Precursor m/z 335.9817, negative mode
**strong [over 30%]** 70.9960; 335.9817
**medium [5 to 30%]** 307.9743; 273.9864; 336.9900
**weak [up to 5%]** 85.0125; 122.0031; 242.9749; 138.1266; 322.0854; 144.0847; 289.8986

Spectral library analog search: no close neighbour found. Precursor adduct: [M-H]-. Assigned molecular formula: C13H12BrN3OS. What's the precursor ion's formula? C13H11BrN3OS-. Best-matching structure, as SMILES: Cc1nnsc1C(=O)NC1(c2cccc(Br)c2)CC1. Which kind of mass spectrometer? Bruker timsTOF Pro 2. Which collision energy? 20 eV. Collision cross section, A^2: 234.7.
